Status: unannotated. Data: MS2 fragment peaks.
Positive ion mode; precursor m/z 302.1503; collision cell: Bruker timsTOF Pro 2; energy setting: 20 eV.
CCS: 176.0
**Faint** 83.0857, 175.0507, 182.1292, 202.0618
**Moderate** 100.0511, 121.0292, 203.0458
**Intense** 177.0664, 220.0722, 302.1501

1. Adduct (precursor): [M+H]+
2. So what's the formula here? C16H19N3O3
3. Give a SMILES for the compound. C1CCC(NC(=O)Cc2noc(-c3ccccc3O)n2)CC1
